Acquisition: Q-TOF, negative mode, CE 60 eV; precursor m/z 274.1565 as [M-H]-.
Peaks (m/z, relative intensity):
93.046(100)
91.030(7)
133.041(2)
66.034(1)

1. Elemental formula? C15H21N3O2
2. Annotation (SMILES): NC(=O)c1cccc(NC(=O)CCC2CCCCC2)n1
